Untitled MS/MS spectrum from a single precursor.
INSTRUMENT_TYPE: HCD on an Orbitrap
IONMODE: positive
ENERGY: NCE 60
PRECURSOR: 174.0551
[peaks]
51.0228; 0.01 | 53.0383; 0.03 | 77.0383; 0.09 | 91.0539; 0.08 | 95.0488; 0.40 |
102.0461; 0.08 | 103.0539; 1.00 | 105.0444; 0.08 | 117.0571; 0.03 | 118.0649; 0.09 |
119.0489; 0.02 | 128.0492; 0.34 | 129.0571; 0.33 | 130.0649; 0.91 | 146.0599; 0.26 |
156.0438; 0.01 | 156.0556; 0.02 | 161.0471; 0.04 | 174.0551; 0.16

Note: [M+H]+ assumed; M = 174.0551 - 1.0073 = 173.0478 Da.
5 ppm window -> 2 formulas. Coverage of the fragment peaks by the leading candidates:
C10H7NO2 +0.8 ppm, 97%
C5H10F3NS -4.5 ppm, 0%
m/z 130.0649 cannot arise from C5H10F3NS, but from C10H7NO2 it is readily C9H8N+.
Since C10H7NO2 explains more fragment intensity than any rival, it was chosen (+0.8 ppm, RDBE 8).
Peak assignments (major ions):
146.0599 C9H8NO+, loss of carbon monoxide (CO)
130.0649 C9H8N+, loss of carbon dioxide (CO2)
129.0571 C9H7N+, loss of CHO2
128.0492 C9H6N+, loss of formic acid (or H2O + CO) (CH2O2)
77.0383 C6H5+, loss of C4H3NO2; phenyl
Fragment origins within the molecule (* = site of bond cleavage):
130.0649 *c1ccc2cnccc2c1
129.0571 *c1ccc2cnccc2c1
128.0492 *c1ccc2cnccc2c1
Everything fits Isoquinoline-6-carboxylic acid, C10H7NO2, SMILES O=C(O)c1ccc2cnccc2c1.
